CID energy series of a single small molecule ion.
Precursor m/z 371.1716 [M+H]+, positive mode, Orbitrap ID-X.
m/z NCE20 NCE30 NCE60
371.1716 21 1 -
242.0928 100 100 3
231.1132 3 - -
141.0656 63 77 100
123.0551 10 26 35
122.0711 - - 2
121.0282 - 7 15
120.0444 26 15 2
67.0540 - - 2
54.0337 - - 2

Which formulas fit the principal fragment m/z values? 242.0928 C13H12N3O2+; 123.0551 C6H7N2O+; 121.0282 C7H5O2+; 120.0444 C7H6NO+. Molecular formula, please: C19H22N4O4. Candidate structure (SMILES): Cc1cc(C(=O)Nc2ccc(C(=O)N3CCC(C(=O)O)CC3)cc2)nn1C.
